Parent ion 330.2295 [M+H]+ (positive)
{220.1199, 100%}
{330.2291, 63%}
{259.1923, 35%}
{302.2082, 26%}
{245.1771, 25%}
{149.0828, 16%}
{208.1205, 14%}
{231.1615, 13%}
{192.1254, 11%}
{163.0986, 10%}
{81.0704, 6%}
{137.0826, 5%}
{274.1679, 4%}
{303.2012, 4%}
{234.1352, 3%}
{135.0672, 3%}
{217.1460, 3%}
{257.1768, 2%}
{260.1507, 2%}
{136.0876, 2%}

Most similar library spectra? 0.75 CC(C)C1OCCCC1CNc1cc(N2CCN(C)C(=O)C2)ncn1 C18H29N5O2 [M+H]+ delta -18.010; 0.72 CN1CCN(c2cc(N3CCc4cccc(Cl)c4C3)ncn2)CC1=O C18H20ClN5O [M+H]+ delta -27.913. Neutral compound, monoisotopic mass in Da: 329.2216. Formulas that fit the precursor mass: C10H29ClFN9 (+1.1 ppm), C15H28FN5O2 (-1.5 ppm), C18H27N5O (+2.0 ppm), C18H35NS2 (+3.4 ppm), C17H32ClN3O (-3.5 ppm); 10 CHNOPSFCl formulas within 10 ppm. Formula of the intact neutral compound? C18H27N5O. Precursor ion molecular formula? C18H28N5O+. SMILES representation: C1CCC12CN(c1cc(N3CCN(C)C(=O)C3)ncn1)CCC2C. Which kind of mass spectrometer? Bruker timsTOF Pro 2. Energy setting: 40 eV. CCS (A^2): 187.5.
